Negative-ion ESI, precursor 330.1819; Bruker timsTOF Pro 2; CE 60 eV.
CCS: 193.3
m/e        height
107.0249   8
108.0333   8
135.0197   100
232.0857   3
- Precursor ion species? [M-H]-
- what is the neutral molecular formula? C18H25N3O3
- Which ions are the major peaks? 135.0197 C6H3N2O2-, 108.0333 C5H4N2O-, 107.0249 C5H3N2O-
- SMILES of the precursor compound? C1CC(Oc2ccc(NC(=O)C3CC4CCC3O4)cn2)CCN1C
- Name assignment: N-{6-[(1-methylpiperidin-4-yl)oxy]pyridin-3-yl}-7-oxabicyclo[2.2.1]heptane-2-carboxamide
